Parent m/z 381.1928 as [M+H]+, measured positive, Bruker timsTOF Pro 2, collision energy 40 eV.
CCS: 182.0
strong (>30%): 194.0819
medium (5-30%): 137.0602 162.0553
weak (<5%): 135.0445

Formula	C21H24N4O3
Fragments	194.0819 C10H12NO3+; 162.0553 C9H8NO2+; 137.0602 C8H9O2+; 135.0445 C8H7O2+
Smiles	C1CCC(c2nc3ccccc3[nH]2)N1Cc1ccc(OC)c(OCC(N)=O)c1
